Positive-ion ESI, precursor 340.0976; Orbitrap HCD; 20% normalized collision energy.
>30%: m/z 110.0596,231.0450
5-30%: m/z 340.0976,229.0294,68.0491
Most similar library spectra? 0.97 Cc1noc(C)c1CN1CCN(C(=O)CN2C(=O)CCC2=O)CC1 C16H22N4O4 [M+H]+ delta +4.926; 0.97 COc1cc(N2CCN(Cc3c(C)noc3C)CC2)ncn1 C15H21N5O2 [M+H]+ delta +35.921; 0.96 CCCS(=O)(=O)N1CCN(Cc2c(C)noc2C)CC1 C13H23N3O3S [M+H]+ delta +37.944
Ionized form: [M+H]+
Which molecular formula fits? C16H19Cl2N3O
Product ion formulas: 231.0450 C10H13Cl2N2+; 229.0294 C10H11Cl2N2+; 110.0596 C6H8NO+; 68.0491 C4H6N+
Structure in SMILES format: Cc1noc(C)c1CN1CCN(c2cccc(Cl)c2Cl)CC1
